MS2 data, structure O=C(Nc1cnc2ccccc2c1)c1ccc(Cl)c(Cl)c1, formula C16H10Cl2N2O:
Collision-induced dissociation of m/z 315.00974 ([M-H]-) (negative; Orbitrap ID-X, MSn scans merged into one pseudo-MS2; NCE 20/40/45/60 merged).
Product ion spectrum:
(41.99814,5) = CNO- / (116.05063,3) / (141.04572,4) = C9H5N2- / (143.06133,10) = C9H7N2- / (144.96111,11) = C6H3Cl2-
(169.04051,23) = C10H5N2O- / (315.00985,100) = C16H9Cl2N2O-
